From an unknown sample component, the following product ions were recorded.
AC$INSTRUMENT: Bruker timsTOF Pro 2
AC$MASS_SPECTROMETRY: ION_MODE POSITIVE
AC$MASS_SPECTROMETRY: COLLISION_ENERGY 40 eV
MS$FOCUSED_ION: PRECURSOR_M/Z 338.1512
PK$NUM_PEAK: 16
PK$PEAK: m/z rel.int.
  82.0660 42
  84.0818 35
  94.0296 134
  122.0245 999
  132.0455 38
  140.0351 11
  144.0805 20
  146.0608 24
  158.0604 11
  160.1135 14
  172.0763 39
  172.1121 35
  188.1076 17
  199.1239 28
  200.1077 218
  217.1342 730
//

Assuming [M+H]+, what neutral mass results? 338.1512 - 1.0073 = 337.1439 Da.
Entry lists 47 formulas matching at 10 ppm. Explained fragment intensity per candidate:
C16H20FN3O4 +0.4 ppm, 100%
C19H19N3O3 +3.8 ppm, 100%
C16H23N3O3S -6.2 ppm, 100%
C14H20ClN7O +6.3 ppm, 100%
Candidate C19H19N3O3 preferred (+3.8 ppm, RDBE 12); candidates such as C16H20FN3O4 achieve the same coverage only with more heteroatom kinds.
Consistent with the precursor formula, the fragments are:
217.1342 C13H17N2O+, loss of C6H3NO2
200.1077 C13H14NO+, loss of C6H6N2O2
122.0245 C6H4NO2+, loss of C13H16N2O
94.0296 C5H4NO+, loss of C14H16N2O2
82.0660 C5H8N+, loss of C14H12N2O3
Rough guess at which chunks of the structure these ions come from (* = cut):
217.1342 *N1CCC(C2C(=O)Nc3ccccc32)CC1
200.1077 *CCC(CC*)C1C(=O)Nc2ccccc21
122.0245 *C(=O)c1cccnc1O
94.0296 *c1cccnc1O
The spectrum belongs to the C19H19N3O3 compound O=C1Nc2ccccc2C1C1CCN(C(=O)c2cccnc2O)CC1.
Mirror-image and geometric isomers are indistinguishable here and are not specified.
